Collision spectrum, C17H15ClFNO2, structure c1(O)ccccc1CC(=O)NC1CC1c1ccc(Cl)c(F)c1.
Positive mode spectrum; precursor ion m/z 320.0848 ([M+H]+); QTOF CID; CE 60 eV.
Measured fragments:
Low, 0-5% | 116.9908 130.0658 149.0156 150.0719 151.0789 156.0013 167.0064
Mid, 5-30% | 108.0373 171.0251
High, 30-100% | 77.0395 79.0551 107.0498 133.0454 134.0530 143.0064
